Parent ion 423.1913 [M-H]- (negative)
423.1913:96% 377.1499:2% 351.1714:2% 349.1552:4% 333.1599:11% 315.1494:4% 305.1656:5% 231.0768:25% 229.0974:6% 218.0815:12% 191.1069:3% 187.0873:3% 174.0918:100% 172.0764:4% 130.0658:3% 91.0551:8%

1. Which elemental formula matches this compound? C24H28N2O5
2. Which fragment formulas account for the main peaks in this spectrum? 231.0768 C12H11N2O3-, 218.0815 C12H12NO3-, 174.0918 C11H12NO-
3. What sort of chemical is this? Amino acids, peptides, and analogues
4. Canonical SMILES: CCOC(=O)C(CCc1ccccc1)NC1CCc2ccccc2N(CC(=O)O)C1=O
5. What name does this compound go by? benazepril
6. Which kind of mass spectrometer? Orbitrap ID-X
7. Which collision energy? 20% (normalized)
